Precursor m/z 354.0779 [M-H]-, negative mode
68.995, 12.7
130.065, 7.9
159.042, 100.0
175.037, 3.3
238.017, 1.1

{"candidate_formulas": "C9H12F3N7O5 (-0.1 ppm), C17H16F3NO2S (-0.6 ppm), C14H14F5NO4 (+2.5 ppm), C10H19ClF4N3O2P (+3.4 ppm), C16H14N5O3P (+4.9 ppm); 108 CHNOPSFCl formulas within 10 ppm", "formula": "C17H16F3NO2S", "fragments": "159.042 C8H6F3-; 130.065 C9H8N-; 68.995 CF3-", "smiles": "O=S(=O)(NCC1Cc2ccccc21)c1ccc(CC(F)(F)F)cc1", "instrument": "Bruker timsTOF Pro 2", "collision_energy": "60 eV", "ccs": "182.8"}
